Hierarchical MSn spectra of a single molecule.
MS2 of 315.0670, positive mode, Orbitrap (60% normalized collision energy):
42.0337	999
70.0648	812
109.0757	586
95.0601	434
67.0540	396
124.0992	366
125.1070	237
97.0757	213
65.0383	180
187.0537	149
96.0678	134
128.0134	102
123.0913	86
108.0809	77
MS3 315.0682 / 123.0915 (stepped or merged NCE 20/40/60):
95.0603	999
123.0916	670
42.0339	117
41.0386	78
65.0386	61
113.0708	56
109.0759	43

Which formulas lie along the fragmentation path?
C12H16ClN4O2S+, minus C5H5ClN2O2S gives C7H11N2+
{"adduct": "[M+H]+", "formula": "C12H15ClN4O2S", "smiles": "CCn1nc(C)c(S(=O)(=O)Nc2ncccc2Cl)c1C"}
